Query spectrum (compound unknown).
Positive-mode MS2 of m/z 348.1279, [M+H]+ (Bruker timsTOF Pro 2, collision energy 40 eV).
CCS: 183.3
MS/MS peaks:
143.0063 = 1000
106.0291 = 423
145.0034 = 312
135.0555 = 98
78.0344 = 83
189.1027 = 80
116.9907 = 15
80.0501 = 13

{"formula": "C18H19ClFN3O", "smiles": "O=C(c1ccncc1)N1CCC(NCc2ccc(Cl)c(F)c2)CC1"}
